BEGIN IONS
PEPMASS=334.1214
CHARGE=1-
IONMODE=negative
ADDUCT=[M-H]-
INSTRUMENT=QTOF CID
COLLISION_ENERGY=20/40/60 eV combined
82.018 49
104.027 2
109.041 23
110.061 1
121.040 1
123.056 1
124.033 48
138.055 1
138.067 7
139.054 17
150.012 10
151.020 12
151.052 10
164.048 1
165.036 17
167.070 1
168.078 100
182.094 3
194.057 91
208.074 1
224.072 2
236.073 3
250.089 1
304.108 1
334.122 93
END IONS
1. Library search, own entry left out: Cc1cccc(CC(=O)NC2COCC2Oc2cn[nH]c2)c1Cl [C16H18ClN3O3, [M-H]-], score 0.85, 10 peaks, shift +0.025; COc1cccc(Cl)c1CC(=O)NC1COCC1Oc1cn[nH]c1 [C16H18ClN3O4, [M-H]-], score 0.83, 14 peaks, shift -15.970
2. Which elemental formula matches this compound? C16H18FN3O4
3. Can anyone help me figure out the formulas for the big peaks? 194.057 C8H8N3O3-; 168.078 C7H10N3O2-; 165.036 C9H6FO2-
4. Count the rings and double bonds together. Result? 9
5. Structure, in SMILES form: COc1ccc(F)cc1CC(=O)NC1COCC1Oc1cn[nH]c1
6. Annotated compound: 2-(5-fluoro-2-methoxyphenyl)-N-[(3S,4S)-4-(1H-pyrazol-4-yloxy)oxolan-3-yl]acetamide
